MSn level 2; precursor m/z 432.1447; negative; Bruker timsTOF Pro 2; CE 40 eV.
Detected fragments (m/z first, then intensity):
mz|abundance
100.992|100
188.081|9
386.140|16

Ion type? [M+HCOO]-. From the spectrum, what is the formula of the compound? C19H22ClN5O2. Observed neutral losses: CH2O2 (formic acid from the adduct) to 386.140. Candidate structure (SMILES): Cc1nc2ccc(C(=O)NC3CC(Cn4cc(Cl)cn4)CC3O)cc2n1C.
